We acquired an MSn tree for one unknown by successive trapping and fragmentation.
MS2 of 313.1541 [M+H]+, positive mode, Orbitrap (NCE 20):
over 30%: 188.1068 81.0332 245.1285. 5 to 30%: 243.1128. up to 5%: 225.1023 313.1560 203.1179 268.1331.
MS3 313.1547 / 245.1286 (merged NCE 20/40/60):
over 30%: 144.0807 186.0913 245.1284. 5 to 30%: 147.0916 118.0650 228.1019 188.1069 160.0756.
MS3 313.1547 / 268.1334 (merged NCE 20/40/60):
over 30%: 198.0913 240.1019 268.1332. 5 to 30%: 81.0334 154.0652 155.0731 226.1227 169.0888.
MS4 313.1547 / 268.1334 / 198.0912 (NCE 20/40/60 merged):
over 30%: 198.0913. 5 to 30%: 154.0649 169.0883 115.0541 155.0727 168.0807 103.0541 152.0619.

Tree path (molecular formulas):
C18H21N2O3+, minus C4H4O gives C14H17N2O2+
C18H21N2O3+, minus CH3NO gives C17H18NO2+, minus C4H6O gives C13H12NO+
Q: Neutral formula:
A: C18H20N2O3
Q: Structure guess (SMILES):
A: CC(=O)Nc1ccc(C2(C(=O)NCc3ccco3)CCC2)cc1
Q: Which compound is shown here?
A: 1-(4-ACETAMIDOPHENYL)-N-[(FURAN-2-YL)METHYL]CYCLOBUTANE-1-CARBOXAMIDE
